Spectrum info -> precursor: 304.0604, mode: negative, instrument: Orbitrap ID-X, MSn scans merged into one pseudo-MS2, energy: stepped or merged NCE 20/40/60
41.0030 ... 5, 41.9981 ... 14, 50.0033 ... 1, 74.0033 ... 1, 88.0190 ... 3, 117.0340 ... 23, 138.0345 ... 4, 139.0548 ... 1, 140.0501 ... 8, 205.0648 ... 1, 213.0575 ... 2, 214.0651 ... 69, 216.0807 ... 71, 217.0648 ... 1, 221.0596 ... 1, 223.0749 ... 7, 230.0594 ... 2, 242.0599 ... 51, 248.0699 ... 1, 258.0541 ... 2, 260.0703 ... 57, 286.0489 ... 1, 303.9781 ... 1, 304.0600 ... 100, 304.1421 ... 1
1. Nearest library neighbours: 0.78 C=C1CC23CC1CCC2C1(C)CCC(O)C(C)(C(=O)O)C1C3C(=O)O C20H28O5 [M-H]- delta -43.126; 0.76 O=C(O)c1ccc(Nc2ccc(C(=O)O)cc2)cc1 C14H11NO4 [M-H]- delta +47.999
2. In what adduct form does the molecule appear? [M-H]-
3. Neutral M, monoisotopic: 305.0688
4. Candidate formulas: C19H12FNS (+0.7 ppm), C10H21ClFNO2S2 (-3.1 ppm), C18H11NO4 (-3.7 ppm); 33 CHNOPSFCl formulas within 5 ppm
5. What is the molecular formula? C18H11NO4
6. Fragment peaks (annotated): 260.0703 C17H10NO2-, 242.0599 C17H8NO-, 216.0807 C16H10N-, 214.0651 C16H8N-, 41.9981 CNO-
7. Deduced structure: O=C1NC(=O)c2c(O)c(-c3ccccc3)c(O)c3cccc1c23
